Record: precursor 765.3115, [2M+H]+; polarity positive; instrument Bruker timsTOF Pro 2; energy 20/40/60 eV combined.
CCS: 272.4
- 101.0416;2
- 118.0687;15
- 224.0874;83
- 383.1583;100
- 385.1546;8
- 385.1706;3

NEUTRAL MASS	382.1515
FORMULA	C22H23FN2OS
FRAGMENTS	383.1583 C22H24FN2OS+, 224.0874 C15H11FN+, 118.0687 C5H12NS+
GROUPS	amide, thioether, benzene ring, indole, aryl fluoride
SMILES	O=C(CCc1c(-c2ccccc2)[nH]c2ccc(F)cc12)NC1CCSCC1
